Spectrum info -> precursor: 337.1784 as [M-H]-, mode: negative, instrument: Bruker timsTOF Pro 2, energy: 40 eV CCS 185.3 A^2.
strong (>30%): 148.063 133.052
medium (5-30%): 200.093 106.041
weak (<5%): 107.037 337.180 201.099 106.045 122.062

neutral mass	338.1855
formula	C18H22N6O
precursor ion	C18H21N6O-
smiles	COc1ccccc1N1CCCC(Nc2ccc3nnc(C)n3n2)C1
